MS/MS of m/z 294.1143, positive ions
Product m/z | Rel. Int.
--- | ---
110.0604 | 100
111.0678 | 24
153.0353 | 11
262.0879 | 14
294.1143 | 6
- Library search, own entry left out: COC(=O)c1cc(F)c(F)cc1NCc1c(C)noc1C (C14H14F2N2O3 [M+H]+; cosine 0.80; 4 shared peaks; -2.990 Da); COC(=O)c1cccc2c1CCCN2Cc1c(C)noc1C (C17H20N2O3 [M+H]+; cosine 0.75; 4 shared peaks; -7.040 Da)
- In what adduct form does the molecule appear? [M+H]+
- Top-ranked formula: C15H16FNO4
- Assigned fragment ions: 262.0879 C14H13FNO3+; 111.0678 C6H9NO+; 110.0604 C6H8NO+
- Does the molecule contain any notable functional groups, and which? ester; methoxy; benzene ring; aryl fluoride
- Annotated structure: COC(=O)c1cc(F)c(C)c(OCc2nc(C)c(C)o2)c1
- Which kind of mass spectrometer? Bruker timsTOF Pro 2
- CE: 20 eV
- CCS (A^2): 168.1
